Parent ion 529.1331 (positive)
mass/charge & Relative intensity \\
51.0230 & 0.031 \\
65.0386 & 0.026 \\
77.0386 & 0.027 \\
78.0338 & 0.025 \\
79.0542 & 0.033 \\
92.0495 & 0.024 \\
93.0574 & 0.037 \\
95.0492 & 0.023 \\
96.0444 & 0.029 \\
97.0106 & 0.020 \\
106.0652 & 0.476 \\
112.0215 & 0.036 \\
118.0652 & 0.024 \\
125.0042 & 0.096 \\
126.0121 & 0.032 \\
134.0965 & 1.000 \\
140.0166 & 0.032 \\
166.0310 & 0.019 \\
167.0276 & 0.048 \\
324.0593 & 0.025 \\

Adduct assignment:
[M]+
Formula:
C23H25N6O5S2+
Assign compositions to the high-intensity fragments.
134.0965 C9H12N+; 125.0042 C4H3N3S+; 106.0652 C7H8N+
Chemical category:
Organoheterocyclic compounds > Lactams
Substructure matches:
carboxylic acid, amide, lactam, thioether, pyridine, thiazole
Identify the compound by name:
Cefquinome
Annotation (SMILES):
C1CCc2ccc[n+](CC3=C(C(=O)O)N4C(=O)C(NC(=O)C(=NOC)c5csc(N)n5)C4SC3)c2C1
Instrument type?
Orbitrap ID-X, MSn scans merged into one pseudo-MS2
Energy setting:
stepped or merged NCE 15/20/40/60
